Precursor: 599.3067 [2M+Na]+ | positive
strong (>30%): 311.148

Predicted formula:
C15H20N4O2
Precursor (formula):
C30H40N8NaO4+
Instrument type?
Bruker timsTOF Pro 2
CE:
20/40/60 eV combined
Collision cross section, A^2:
225.9
